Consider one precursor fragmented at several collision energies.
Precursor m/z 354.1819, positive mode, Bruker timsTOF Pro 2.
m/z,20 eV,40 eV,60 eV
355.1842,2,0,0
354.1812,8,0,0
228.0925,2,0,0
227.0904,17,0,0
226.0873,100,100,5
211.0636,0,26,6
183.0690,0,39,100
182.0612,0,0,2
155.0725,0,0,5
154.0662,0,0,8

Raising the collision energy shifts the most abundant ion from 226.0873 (C14H12NO2+) to 183.0690 (C12H9NO+).
ADDUCT: [M+H]+
FRAGMENTS: 226.0873 C14H12NO2+, 211.0636 C13H9NO2+, 183.0690 C12H9NO+
FORMULA: C20H23N3O3
SMILES: COc1ccc(Nc2ccccc2C(=O)N2CCNC(=O)CC2C)cc1
